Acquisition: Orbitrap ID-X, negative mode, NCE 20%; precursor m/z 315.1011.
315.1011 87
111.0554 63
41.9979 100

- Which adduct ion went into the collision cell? [M-H]-
- Which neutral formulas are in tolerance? C16H17ClN4O (-2.3 ppm), C9H16F4N6S (-3.0 ppm), C8H19Cl2FN8 (-3.2 ppm), C21H16O3 (-5.0 ppm); 32 CHNOPSFCl formulas within 5 ppm
- Elemental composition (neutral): C16H17ClN4O
- Ion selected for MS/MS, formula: C16H16ClN4O-
- Exercise: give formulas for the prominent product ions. 41.9979 CNO-
- Fragment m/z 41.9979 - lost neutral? C15H16ClN3
- Translate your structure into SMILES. O=C(NCc1ccc(Cl)cc1)NC1CN(c2ccccn2)C1
